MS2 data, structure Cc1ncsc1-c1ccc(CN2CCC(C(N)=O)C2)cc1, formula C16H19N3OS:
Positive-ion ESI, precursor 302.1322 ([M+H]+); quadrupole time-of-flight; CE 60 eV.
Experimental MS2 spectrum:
Mass	int	Annotation
91.0549	9	C7H7+
115.0552	25	C9H7+
117.0706	34	C9H9+
127.0554	17	C10H7+
128.0627	100	C10H8+
146.0195	17
148.0237	7
160.0354	12
161.0430	46
173.0305	12	C10H7NS+
187.0457	8	C11H9NS+
188.0540	94	C11H10NS+
CCS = 178.3
